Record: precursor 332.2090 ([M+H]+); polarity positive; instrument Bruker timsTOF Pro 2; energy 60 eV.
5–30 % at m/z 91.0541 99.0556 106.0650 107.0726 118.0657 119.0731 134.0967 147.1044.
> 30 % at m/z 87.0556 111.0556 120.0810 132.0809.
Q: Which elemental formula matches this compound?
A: C17H25N5O2
Q: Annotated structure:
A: CCN(CCNC(=O)NCCc1nc(C)no1)c1cccc(C)c1
